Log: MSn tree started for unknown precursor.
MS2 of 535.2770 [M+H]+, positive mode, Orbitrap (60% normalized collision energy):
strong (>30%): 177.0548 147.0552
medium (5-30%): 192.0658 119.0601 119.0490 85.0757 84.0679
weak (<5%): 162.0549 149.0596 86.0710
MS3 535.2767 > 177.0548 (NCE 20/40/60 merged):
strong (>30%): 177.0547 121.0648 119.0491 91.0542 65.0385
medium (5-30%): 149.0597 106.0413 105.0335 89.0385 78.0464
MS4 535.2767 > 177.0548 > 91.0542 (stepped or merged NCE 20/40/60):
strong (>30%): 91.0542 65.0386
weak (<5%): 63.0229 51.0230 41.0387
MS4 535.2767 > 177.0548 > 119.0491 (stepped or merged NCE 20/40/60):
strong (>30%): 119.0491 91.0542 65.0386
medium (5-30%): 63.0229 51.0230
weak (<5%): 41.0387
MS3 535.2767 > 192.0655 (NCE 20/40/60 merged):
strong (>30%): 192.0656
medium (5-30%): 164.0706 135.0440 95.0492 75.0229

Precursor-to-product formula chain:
C27H35N8O4+ -(C17H26N8O)-> C10H9O3+ -(C3H2O3)-> C7H7+
C27H35N8O4+ -(C17H26N8O)-> C10H9O3+ -(C2H2O2)-> C8H7O+
C27H35N8O4+ -(C17H25N7O)-> C10H10NO3+
Formula: C27H34N8O4
Smiles: COC(=O)c1cc(CN2CCN(C(=N)N)CC2)cc(C(=O)N2CCN(C(=O)c3ccc(C(=N)N)cc3)CC2)c1
